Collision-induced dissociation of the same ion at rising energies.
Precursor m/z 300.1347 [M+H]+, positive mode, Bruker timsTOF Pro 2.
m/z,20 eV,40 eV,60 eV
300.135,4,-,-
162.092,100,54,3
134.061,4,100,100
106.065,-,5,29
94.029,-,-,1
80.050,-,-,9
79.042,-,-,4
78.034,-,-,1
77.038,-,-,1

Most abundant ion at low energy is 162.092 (C10H12NO+); at high energy it is 134.061 (C8H8NO+).
1. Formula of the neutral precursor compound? C16H17N3O3
2. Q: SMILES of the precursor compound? O=C(NC1CCCOC1c1ccncc1)c1cncc(O)c1
3. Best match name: 5-hydroxy-N-[(2R,3S)-2-(pyridin-4-yl)oxan-3-yl]pyridine-3-carboxamide
